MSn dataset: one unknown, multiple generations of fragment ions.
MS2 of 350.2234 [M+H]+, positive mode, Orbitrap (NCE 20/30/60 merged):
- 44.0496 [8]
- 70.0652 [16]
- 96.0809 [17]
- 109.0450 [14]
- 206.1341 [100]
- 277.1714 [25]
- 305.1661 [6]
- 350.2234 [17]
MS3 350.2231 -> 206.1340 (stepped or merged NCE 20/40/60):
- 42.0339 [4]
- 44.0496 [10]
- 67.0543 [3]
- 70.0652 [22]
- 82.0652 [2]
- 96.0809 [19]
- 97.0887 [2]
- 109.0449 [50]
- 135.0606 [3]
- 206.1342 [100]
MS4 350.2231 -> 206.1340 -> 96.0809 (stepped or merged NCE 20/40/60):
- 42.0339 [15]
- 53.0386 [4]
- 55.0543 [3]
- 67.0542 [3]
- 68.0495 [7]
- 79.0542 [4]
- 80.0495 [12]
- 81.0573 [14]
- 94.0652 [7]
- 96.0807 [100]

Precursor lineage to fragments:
C19H29FN3O2+ -(C6H12N2O2)-> C13H17FN+ -(C7H7F)-> C6H10N+
Give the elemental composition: C19H28FN3O2. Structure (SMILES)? CC(NC(=O)CN1CCC(Cc2cccc(F)c2)CC1)C(=O)N(C)C.
